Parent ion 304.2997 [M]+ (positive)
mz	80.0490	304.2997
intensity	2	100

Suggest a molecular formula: C21H38N+. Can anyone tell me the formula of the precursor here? C21H38N+. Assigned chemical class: Pyridinium derivatives. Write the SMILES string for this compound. CCCCCCCCCCCCCCCC[n+]1ccccc1. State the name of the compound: Cetylpyridinium. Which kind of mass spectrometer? Orbitrap ID-X. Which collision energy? 20% (normalized).
